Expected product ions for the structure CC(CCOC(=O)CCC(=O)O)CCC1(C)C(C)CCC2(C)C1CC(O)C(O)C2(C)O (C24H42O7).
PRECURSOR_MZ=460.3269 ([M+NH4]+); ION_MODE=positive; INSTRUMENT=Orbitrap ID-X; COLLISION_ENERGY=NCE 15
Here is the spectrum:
159.1170 | 4 [C12H15+]; 271.2423 | 19 [C20H31+]; 289.2531 | 17 [C20H33O+]; 307.2636 | 4 [C20H35O2+]; 377.2687 | 11 [C23H37O4+]; 389.2690 | 100 [C24H37O4+]; 407.2796 | 79 [C24H39O5+]; 425.2901 | 16 [C24H41O6+]
